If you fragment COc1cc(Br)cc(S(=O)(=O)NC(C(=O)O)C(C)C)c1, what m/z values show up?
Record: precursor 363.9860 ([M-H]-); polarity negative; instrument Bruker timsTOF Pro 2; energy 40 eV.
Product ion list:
78.919,83% [Br-]
184.961,3% [C7H6BrO-]
248.923,69% [C7H6BrO3S-]
263.934,100% [C7H7BrNO3S-]
CCS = 167.8
